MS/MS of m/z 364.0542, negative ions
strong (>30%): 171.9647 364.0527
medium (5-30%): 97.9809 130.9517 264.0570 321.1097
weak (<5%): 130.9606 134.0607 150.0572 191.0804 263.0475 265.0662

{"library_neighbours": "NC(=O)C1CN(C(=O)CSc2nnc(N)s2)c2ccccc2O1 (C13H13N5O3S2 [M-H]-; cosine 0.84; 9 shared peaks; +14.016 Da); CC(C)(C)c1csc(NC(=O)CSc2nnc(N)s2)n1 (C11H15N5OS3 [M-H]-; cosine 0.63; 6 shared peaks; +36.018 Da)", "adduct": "[M-H]-", "formula": "C14H15N5O3S2", "rdbe": "10", "smiles": "C(=O)(CSc1nnc(N)s1)N1CC(C(=O)NC)Oc2ccccc21", "name": "4-{2-[(5-amino-1,3,4-thiadiazol-2-yl)sulfanyl]acetyl}-N-methyl-3,4-dihydro-2H-1,4-benzoxazine-2-carboxamide", "instrument": "Bruker timsTOF Pro 2", "collision_energy": "20 eV", "ccs": "198.5"}
